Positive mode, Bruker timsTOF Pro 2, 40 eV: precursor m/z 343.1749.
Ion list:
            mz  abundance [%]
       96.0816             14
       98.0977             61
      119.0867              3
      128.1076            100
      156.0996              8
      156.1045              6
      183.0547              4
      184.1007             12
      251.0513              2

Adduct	[M+Na]+
Neutral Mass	320.1848
Precursor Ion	C16H24N4NaO3+
Fragments	128.1076 C7H14NO+, 98.0977 C6H12N+, 96.0816 C6H10N+
Formula	C16H24N4O3
Rdbe	7
Groups	amide; methoxy; aniline nitrogen; piperazine; pyrimidine
Smiles	COc1ccnc(N2CCN(C(=O)CCC3CCCO3)CC2)n1
